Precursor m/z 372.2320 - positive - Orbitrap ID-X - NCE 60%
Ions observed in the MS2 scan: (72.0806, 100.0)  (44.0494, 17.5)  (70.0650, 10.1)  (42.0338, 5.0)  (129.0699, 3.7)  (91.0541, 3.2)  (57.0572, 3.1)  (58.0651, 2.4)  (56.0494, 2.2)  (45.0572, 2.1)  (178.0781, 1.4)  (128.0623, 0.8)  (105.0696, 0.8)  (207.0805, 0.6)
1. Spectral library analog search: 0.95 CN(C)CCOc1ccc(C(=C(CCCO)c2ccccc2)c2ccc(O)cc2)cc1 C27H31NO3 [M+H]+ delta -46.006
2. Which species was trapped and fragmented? [M+H]+
3. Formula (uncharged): C26H29NO
4. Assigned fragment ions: 129.0699 C10H9+; 91.0541 C7H7+; 72.0806 C4H10N+; 70.0650 C4H8N+; 57.0572 C3H7N+; 44.0494 C2H6N+; 42.0338 C2H4N+
5. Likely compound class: Stilbenes
6. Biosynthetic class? Shikimates and Phenylpropanoids > Flavonoids > Chalcones
7. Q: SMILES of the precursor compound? CCC(=C(c1ccccc1)c1ccc(OCCN(C)C)cc1)c1ccccc1
8. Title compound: tamoxifen
9. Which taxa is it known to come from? Streptomyces nigra, Aspergillus sclerotiorum
